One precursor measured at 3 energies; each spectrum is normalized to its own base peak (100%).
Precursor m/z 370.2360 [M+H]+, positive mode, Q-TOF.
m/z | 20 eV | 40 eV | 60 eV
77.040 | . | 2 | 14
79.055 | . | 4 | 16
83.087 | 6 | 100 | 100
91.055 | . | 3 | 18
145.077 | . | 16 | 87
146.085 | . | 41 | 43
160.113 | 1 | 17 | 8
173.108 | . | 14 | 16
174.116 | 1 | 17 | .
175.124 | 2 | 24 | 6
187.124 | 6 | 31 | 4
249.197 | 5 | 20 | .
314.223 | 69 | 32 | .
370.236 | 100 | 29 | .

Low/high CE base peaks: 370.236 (C19H28N7O+) / 83.087 (C6H11+).
FRAGMENTS: 249.197 C15H25N2O+; 187.124 C12H15N2+; 175.124 C11H15N2+; 174.116 C11H14N2+; 173.108 C11H13N2+; 160.113 C11H14N+; 146.085 C9H10N2+; 145.077 C9H9N2+
FORMULA: C19H27N7O
SMILES: C1CC2CN(c3ccc4nnnn4n3)CC2(CNC(=O)C2(C)CCCC2)C1
